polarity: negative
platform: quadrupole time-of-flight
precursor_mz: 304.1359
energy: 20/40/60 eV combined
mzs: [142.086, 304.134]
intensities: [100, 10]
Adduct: [M-H]-. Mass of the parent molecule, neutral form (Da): 305.1427. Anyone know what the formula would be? C17H20FNO3. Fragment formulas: 142.086 C7H12NO2-. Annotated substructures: carboxylic acid, amide, benzene ring, piperidine, aryl fluoride. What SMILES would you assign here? O=C(O)CC1CCN(C(=O)CC=Cc2ccc(F)cc2)CC1.
